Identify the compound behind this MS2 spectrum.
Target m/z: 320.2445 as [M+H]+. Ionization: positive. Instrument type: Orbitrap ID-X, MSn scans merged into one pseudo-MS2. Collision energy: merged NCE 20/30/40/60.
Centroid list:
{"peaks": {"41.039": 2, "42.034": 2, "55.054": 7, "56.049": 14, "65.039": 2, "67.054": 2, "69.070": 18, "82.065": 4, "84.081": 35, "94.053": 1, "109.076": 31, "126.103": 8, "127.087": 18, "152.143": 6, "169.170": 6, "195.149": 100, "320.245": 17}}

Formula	C17H29N5O
Smiles	CCc1cc(CNC(=O)NC2CCN(C3CCCC3)CC2)[nH]n1
